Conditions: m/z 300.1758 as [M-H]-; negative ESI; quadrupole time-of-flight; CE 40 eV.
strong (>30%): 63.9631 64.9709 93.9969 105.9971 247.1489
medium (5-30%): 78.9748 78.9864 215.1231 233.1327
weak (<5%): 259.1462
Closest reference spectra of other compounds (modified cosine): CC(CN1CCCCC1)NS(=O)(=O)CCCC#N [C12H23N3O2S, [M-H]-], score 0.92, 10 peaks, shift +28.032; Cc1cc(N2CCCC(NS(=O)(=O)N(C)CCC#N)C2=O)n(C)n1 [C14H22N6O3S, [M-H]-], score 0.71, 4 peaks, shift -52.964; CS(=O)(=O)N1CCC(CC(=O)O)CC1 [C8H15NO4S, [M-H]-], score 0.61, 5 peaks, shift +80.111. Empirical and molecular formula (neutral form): C14H27N3O2S. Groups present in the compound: tertiary amine; nitrile; sulfonamide; piperidine. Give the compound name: 3-cyano-N-[1-(3,5-dimethylpiperidin-1-yl)propan-2-yl]propane-1-sulfonamide. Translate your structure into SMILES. CC1CC(C)CN(CC(C)NS(=O)(=O)CCCC#N)C1.
